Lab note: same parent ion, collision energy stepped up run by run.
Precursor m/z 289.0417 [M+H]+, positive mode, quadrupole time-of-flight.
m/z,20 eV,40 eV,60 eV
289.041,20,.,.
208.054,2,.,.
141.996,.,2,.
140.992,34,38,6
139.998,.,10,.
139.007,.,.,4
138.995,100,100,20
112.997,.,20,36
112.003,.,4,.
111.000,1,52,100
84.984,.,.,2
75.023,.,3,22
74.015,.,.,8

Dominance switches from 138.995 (C7H4ClO+) to 111.000 (C6H4Cl+) across the collision energy range.
FRAGMENTS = 138.995 C7H4ClO+, 111.000 C6H4Cl+, 75.023 C6H3+
FORMULA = C11H13ClN2O3S
SMILES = NS(=O)(=O)C1CCN(C(=O)c2ccc(Cl)cc2)C1
NAME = 1-(4-chlorobenzoyl)pyrrolidine-3-sulfonamide
